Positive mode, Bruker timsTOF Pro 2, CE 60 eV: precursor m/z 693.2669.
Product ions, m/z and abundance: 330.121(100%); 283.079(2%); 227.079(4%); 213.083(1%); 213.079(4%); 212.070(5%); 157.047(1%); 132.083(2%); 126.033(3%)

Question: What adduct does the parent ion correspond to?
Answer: [2M+Na]+
Question: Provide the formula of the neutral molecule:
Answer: C18H17N5O2
Question: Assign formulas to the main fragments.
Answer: 126.033 C9H4N+
Question: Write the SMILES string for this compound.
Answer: CC(C(=O)N1CCOc2ccccc21)n1nnc(-c2ccccc2)n1
